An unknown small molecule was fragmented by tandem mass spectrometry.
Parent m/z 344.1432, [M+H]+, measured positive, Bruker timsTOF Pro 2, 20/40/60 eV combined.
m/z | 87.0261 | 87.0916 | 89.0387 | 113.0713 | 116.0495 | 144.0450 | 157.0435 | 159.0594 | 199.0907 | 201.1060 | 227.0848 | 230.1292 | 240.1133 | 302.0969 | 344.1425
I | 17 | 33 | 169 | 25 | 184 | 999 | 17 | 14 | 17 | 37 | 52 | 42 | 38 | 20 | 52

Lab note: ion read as [M+H]+, so M = 344.1432 - 1.0073 = 343.1359 Da.
Formula: C18H21N3O2S, +1.4 ppm, RDBE 10 (one of 59 candidates at 10 ppm).
Top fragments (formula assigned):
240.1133 C14H14N3O+, loss of C4H8OS
230.1292 C13H16N3O+, loss of C5H6OS
227.0848 C10H15N2O2S+, loss of C8H7N
144.0450 C9H6NO+, loss of C9H16N2OS
116.0495 C8H6N+, loss of C10H16N2O2S
Which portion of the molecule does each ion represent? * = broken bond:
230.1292 *N1CCN(C(=O)c2cc3ccccc3[nH]2)CC1
227.0848 *C(=O)N1CCN(C(=O)CSCC=C)CC1
144.0450 *C(=O)c1cc2ccccc2[nH]1
116.0495 *c1cc2ccccc2[nH]1
Candidate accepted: C=CCSCC(=O)N1CCN(C(=O)c2cc3ccccc3[nH]2)CC1, C18H21N3O2S.
